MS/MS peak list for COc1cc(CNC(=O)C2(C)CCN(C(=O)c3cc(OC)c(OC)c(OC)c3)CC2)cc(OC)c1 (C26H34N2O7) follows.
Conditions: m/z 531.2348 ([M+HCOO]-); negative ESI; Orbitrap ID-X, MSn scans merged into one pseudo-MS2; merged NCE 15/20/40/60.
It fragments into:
44.9976|100
208.0596|34
292.1539|19
485.2270|99
